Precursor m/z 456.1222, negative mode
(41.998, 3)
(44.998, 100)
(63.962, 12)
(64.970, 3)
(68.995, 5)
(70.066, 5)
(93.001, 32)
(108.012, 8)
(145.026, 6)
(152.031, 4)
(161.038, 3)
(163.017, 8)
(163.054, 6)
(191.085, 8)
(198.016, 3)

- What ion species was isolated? [M+HCOO]-
- Formula: C16H21F4N3O3S
- Are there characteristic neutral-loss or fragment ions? 41.998 = cyanate
- Can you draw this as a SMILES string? CCS(=O)(=O)N1CCC(NC(=O)NCc2ccc(F)cc2C(F)(F)F)CC1
- Instrument: Orbitrap ID-X
- CE: 60% (normalized)
